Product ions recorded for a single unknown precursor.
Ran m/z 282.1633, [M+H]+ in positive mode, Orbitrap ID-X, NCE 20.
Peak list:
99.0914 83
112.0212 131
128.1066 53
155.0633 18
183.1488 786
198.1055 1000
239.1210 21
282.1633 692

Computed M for [M+H]+: 282.1633 - 1.0073 = 281.1560
Candidate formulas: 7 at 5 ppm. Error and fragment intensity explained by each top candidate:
C14H23N3OS -0.6 ppm, 100%
C13H25ClFNO2 +0.8 ppm, 52%
C11H21F2N3O3 +3.3 ppm, 92%
C7H20FN9S +4.9 ppm, 59%
Most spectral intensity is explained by C14H23N3OS; it sits at -0.6 ppm with RDBE 5.
Candidate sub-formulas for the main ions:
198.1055 C9H16N3S+, loss of C5H8O
183.1488 C10H19N2O+, loss of C4H5NS
128.1066 C7H14NO+, loss of C7H10N2S
112.0212 C5H6NS+, loss of C9H18N2O
99.0914 C5H11N2+, loss of C9H13NOS
ID: CCCCC(=O)N1CCN(Cc2nc(C)cs2)CC1  FORMULA: C14H23N3OS
